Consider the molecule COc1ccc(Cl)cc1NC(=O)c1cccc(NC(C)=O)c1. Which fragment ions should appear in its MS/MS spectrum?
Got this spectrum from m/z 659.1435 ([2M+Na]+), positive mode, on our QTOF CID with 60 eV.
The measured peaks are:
Product m/z  abundance  Ion
341.0661  1.00  C16H15ClN2NaO3+
162.0551  0.17  C9H8NO2+
80.0502  0.06
